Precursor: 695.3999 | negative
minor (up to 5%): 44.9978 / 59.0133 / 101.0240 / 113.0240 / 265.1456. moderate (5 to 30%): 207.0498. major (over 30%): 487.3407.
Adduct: [M+HCOO]-
Neutral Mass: 650.4030
Formula: C36H58O10
Precursor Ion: C37H59O12-
Fragments: 487.3407 C30H47O5-, 207.0498 C7H11O7-, 101.0240 C4H5O3-, 59.0133 C2H3O2-
Name: Arjunglucoside II
Smiles: CC1(C)CCC2(C(=O)OC3OC(CO)C(O)C(O)C3O)CCC3(C)C(=CCC4C5(C)CC(O)C(O)C(C)(CO)C5CCC43C)C2C1
Reported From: Combretum quadrangulare, Terminalia engleri, Terminalia chebula, Quercus serrata, among others
Instrument: Orbitrap ID-X
Collision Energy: NCE 30
